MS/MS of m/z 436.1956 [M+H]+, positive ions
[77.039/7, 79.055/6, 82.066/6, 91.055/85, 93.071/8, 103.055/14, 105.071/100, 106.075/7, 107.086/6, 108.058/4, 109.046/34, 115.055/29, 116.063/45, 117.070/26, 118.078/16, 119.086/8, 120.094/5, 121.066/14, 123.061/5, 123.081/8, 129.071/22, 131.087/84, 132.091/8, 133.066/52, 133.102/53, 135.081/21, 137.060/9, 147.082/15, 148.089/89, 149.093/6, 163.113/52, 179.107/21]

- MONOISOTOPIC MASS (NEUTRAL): 435.1880
- Which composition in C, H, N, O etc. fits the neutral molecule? C23H30FNO4S
- Substructure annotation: alcohol, methoxy, sulfonamide, benzene ring, pyrrolidine, aryl fluoride
- Tentative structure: c1(C(C)C)cc(S(=O)(=O)N2CCC(CO)(Cc3ccc(F)cc3)C2)c(C)cc1OC
- Instrument: Bruker timsTOF Pro 2
- CE: 60 eV
- Collision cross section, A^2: 201.6
